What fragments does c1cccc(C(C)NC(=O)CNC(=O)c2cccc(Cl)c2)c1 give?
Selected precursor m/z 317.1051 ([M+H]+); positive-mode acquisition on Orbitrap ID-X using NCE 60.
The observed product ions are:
Large [30-100%]:
138.9941 / 105.0694
Medium [5-30%]:
103.0538 / 79.0538
Small [0-5%]:
129.0098 / 95.0487
